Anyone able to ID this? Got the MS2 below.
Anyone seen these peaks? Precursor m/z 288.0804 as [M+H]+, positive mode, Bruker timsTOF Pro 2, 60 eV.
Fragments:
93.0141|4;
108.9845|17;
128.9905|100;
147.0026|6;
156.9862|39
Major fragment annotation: 156.9862 C7H3ClFO+, 128.9905 C6H3ClF+, 93.0141 C6H2F+
Formula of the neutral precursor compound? C13H15ClFNO3
Identify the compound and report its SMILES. COC(=O)C(C)(C)CNC(=O)c1cccc(F)c1Cl
